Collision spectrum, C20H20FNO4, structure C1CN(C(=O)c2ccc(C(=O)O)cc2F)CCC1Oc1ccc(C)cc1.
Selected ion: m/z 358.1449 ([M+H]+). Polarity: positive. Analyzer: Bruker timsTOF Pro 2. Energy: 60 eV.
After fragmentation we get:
167.0146 <1.00> "C8H4FO3+"
83.0294 <0.45>
139.0197 <0.21> "C7H4FO2+"
111.0246 <0.05> "C6H4FO+"
121.0092 <0.02> "C7H2FO+"
CCS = 191.0
